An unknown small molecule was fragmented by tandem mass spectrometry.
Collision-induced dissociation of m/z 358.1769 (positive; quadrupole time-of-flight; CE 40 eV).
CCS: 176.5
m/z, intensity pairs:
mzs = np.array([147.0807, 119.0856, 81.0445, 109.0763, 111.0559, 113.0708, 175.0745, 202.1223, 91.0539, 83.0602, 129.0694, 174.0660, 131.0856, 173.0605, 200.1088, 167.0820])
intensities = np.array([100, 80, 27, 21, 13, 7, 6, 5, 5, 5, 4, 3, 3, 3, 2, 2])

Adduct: [M+H]+
Neutral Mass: 357.1689
Precursor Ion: C19H24N3O4+
Fragments: 202.1223 C13H16NO+, 175.0745 C11H11O2+, 147.0807 C10H11O+, 119.0856 C9H11+, 113.0708 C5H9N2O+, 111.0559 C5H7N2O+, 109.0763 C6H9N2+, 81.0445 C4H5N2+
Diagnostic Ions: 91.0539 = benzyl/tropylium
Formula: C19H23N3O4
Rdbe: 10
Groups: amide; benzene ring
Smiles: CCc1noc(COC2CN(C(=O)C3Cc4cc(C)c(C)cc4O3)C2)n1
